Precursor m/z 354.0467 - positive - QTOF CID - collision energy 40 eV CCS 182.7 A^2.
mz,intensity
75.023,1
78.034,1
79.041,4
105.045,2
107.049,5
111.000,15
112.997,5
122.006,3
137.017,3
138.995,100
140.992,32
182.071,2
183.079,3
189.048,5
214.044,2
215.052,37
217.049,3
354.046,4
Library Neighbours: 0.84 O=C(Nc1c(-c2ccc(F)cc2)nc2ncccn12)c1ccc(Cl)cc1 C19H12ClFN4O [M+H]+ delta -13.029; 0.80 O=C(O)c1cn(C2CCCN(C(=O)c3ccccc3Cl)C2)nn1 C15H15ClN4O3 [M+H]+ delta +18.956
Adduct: [M+H]+
Neutral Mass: 353.0390
Formula: C18H12ClN3OS
Fragments: 138.995 C7H4ClO+; 111.000 C6H4Cl+; 107.049 C7H7O+
Smiles: O=C(Nc1c(-c2cccs2)nc2ccccn12)c1ccc(Cl)cc1
Name: 4-chloro-N-[2-(thiophen-2-yl)imidazo[1,2-a]pyridin-3-yl]benzamide
